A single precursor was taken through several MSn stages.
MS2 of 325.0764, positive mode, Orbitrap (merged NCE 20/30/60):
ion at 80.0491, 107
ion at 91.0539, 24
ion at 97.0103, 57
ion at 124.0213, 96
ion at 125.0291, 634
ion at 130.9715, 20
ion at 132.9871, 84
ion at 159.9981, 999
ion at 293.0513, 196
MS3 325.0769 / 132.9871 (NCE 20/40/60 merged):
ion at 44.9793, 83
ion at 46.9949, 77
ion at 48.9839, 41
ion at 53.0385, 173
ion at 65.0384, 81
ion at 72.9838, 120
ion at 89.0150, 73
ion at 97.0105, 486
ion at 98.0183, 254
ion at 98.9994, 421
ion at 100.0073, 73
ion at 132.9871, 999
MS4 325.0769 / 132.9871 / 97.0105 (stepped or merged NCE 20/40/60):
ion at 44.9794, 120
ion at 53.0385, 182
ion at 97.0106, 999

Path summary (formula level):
C15H18ClN2O2S+, minus C10H12N2O2 gives C5H6ClS+, minus ClH gives C5H5S+
Q: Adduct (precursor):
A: [M+H]+
Q: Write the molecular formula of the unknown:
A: C15H17ClN2O2S
Q: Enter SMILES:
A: N(CC(OC)c1ccc(Cl)s1)C(=O)Nc1ccccc1C
